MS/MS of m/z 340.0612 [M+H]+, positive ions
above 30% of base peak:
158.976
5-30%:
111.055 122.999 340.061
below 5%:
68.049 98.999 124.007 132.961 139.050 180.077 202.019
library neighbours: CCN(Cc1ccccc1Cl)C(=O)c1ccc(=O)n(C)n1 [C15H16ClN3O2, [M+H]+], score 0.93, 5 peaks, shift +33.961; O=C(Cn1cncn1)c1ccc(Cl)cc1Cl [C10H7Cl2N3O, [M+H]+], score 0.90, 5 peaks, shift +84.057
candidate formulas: C15H15Cl2N3O2 (-0.6 ppm), C7H19Cl2N5O4S (+1.3 ppm), C11H10FN7O3S (-3.1 ppm), C10H15Cl2F4N3O (+3.2 ppm), C9H15ClF4N3O2P (+3.7 ppm); 50 CHNOPSFCl formulas within 5 ppm
formula: C15H15Cl2N3O2
fragments: 158.976 C7H5Cl2+; 122.999 C7H4Cl+; 111.055 C5H7N2O+
smiles: CCN(Cc1ccc(Cl)c(Cl)c1)C(=O)c1ccnc(OC)n1
name: N-[(3,4-dichlorophenyl)methyl]-N-ethyl-2-methoxypyrimidine-4-carboxamide
instrument: Orbitrap ID-X
collision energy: NCE 20/30/60 merged
